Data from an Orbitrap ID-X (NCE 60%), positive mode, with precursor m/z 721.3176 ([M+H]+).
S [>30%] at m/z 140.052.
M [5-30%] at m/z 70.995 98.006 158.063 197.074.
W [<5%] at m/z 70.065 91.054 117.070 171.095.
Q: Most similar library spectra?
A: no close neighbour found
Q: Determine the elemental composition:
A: C37H48N6O5S2
Q: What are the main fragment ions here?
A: 197.074 C9H13N2OS+, 171.095 C8H15N2S+, 140.052 C7H10NS+, 98.006 C4H4NS+
Q: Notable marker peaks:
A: 91.054 = benzyl/tropylium
Q: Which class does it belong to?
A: Organic acids and derivatives > Carboxylic acids and derivatives > Amino acids, peptides, and analogues
Q: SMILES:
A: CC(C)c1nc(CN(C)C(=O)NC(C(=O)NC(Cc2ccccc2)CC(O)C(Cc2ccccc2)NC(=O)OCc2cncs2)C(C)C)cs1
Q: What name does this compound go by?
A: ritonavir
